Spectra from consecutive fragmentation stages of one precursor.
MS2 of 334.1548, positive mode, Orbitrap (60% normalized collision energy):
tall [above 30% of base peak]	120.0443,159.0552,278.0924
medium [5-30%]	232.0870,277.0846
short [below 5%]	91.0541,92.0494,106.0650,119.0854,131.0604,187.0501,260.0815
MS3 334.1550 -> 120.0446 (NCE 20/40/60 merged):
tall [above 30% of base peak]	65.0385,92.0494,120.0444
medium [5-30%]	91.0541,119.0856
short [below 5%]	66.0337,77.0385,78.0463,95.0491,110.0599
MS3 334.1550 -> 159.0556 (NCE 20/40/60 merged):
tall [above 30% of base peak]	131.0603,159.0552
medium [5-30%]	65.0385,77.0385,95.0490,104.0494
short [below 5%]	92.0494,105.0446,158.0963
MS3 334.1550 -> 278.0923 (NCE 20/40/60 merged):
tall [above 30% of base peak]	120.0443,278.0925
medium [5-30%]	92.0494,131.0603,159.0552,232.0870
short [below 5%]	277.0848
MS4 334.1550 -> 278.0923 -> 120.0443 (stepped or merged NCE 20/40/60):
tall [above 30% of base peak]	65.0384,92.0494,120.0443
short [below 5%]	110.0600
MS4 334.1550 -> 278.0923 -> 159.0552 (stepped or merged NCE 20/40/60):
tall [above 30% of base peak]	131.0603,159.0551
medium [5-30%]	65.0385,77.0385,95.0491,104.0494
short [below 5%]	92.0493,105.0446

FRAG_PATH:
C20H20N3O2+ -(C4H8)-> C16H12N3O2+
Ion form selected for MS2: [M+H]+
Which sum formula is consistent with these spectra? C20H19N3O2
What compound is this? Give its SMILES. CCCCn1c(=O)c(-c2nc3ccccc3[nH]2)c(O)c2ccccc21
